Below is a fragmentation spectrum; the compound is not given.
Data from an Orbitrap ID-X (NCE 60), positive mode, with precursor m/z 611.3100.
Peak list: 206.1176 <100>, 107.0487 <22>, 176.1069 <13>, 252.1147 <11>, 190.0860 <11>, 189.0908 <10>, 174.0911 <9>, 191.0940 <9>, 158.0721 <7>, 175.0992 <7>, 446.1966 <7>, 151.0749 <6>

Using [M+H]+, the arithmetic 611.3100 - 1.0073 gives 610.3027 Da for M.
My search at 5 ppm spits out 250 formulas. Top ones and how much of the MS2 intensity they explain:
C30H39FN8O5 0.0 ppm, 97%
C27H44Cl2N10O2 +0.2 ppm, 97%
C38H43FN2O2S -0.3 ppm, 100%
C37H42N2O6 -2.6 ppm, 100%
Equal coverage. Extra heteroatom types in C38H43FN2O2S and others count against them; C37H42N2O6 stands (-2.6 ppm, RDBE 18).
Sub-formulas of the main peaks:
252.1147 C17H16O2+, loss of C20H27N2O4
206.1176 C12H16NO2+, loss of C25H27NO4
190.0860 C11H12NO2+, loss of C26H31NO4
189.0908 C12H13O2+, loss of C25H30N2O4
176.1069 C11H14NO+, loss of C26H29NO5
174.0911 C11H12NO+, loss of C26H31NO5
107.0487 C7H7O+, loss of C30H36N2O5; hydroxybenzyl
Name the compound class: Benzylisoquinolines
Compound: Liensinine. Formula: C37H42N2O6. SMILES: COc1cc2c(cc1OC)C(Cc1ccc(O)c(Oc3cc4c(cc3OC)CCN(C)C4Cc3ccc(O)cc3)c1)N(C)CC2.
WARNING: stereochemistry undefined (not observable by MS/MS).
